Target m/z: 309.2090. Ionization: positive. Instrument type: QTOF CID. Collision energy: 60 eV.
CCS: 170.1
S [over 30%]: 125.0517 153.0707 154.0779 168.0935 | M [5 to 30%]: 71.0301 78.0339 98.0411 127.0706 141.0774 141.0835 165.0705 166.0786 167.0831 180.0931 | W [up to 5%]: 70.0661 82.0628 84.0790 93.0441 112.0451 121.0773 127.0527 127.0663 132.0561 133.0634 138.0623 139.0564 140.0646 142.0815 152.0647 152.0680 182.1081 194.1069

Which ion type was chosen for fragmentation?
[M+H]+
Monoisotopic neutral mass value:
308.2012
What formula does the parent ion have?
C16H26FN4O+
From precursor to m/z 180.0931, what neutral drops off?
C7H15NO
Which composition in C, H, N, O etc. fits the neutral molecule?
C16H25FN4O
IHD?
6
Structure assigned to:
(cyclopropylmethyl)({[4-(6-ethyl-5-fluoropyrimidin-4-yl)morpholin-2-yl]methyl})methylamine
What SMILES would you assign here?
CCc1ncnc(N2CCOC(CN(C)CC3CC3)C2)c1F
